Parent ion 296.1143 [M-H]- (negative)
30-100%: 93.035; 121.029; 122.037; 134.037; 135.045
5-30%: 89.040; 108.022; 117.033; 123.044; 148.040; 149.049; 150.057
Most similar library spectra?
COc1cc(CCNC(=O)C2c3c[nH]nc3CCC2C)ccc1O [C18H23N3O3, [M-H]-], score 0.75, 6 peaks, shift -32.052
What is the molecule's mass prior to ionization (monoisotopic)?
297.1212
State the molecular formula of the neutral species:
C14H19NO6
Assign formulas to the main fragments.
135.045 C8H7O2-, 121.029 C7H5O2-, 93.035 C6H5O-
Determine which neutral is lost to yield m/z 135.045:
C6H11NO4
Top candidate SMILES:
CCOCC(=O)NC(Cc1ccc(O)c(OC)c1)C(=O)O
Which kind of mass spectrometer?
Bruker timsTOF Pro 2
Collision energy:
60 eV
Collision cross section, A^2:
165.3
